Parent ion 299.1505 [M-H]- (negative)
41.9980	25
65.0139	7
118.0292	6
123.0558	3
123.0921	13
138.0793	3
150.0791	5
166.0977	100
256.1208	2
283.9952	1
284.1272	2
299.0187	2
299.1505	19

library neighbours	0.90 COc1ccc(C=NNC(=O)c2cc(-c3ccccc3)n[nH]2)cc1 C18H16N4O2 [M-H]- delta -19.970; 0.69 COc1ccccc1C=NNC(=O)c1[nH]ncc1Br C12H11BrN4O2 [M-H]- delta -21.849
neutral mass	300.1586
candidate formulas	C13H24ClF3N2 (-0.8 ppm), C11H20F4N4O (+1.5 ppm), C12H25FO7 (-2.2 ppm), C9H17FN10O (+2.3 ppm), C16H20N4O2 (-2.8 ppm); 13 CHNOPSFCl formulas within 5 ppm
formula	C16H20N4O2
precursor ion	C16H19N4O2-
fragments	166.0977 C8H12N3O-; 150.0791 C8H10N2O-; 138.0793 C7H10N2O-; 123.0921 C7H11N2-; 118.0292 C7H4NO-; 65.0139 C3HN2-; 41.9980 CNO-
diagnostic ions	41.9980 = cyanate
smiles	COc1ccc(C=NNC(=O)c2cc(C(C)(C)C)[nH]n2)cc1
instrument	Orbitrap ID-X
collision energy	NCE 30%
